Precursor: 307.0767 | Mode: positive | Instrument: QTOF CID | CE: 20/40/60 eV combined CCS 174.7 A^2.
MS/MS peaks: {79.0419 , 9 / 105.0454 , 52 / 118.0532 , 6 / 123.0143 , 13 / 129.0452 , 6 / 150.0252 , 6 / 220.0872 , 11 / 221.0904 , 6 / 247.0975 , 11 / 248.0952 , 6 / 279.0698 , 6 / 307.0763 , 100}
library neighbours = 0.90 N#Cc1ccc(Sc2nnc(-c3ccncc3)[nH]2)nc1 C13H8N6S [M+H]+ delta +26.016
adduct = [M+H]+
neutral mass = 306.0688
candidate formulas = C16H16Cl2N2 (+1.2 ppm), C11H21ClF2OS2 (+1.2 ppm), C15H10N6S (+2.2 ppm), C11H16ClFN4OS (-7.6 ppm), C7H9ClF2N10 (+8.5 ppm); 72 CHNOPSFCl formulas within 10 ppm
formula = C15H10N6S
rdbe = 14
smiles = c1ccc2nc(Sc3nnc(-c4ccncc4)[nH]3)cnc2c1
